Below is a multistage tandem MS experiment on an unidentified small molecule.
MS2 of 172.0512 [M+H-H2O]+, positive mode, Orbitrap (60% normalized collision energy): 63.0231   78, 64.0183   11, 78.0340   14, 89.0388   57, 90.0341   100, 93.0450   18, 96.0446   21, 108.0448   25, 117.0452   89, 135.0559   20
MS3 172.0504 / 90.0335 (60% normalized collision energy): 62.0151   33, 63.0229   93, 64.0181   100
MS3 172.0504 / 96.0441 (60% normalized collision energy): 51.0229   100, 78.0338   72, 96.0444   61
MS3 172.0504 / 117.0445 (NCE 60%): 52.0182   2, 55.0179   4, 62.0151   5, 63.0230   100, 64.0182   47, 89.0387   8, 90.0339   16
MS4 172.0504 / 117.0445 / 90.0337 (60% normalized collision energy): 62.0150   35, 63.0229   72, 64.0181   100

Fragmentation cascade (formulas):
C9H6N3O+, minus C3H2N2O gives C6H4N+
C9H6N3O+, minus C4N2 gives C5H6NO+
C9H6N3O+, minus C2HNO gives C7H5N2+, minus CHN gives C6H4N+
FORMULA	C9H7N3O2
SMILES	O=C(O)c1cccnc1-n1cccn1
